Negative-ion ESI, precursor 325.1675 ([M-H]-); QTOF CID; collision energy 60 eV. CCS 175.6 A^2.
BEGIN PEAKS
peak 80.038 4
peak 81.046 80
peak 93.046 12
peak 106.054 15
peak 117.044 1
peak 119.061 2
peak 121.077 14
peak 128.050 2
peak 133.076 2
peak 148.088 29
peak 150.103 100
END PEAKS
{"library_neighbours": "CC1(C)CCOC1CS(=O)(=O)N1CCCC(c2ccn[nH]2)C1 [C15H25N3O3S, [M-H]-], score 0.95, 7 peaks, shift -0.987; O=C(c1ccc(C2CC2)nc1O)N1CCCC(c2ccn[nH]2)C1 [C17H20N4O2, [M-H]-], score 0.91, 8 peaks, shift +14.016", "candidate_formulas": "C18H22N4O2 (+1.5 ppm), C17H26O6 (+5.6 ppm), C10H27ClN8S (-6.2 ppm), C11H27N4O5P (+8.8 ppm), C13H20F2N8 (-9.6 ppm); 34 CHNOPSFCl formulas within 10 ppm", "formula": "C18H22N4O2", "precursor_ion": "C18H21N4O2-", "smiles": "Cc1ccccc1C(=O)NCC(=O)N1CCCC(c2ccn[nH]2)C1"}
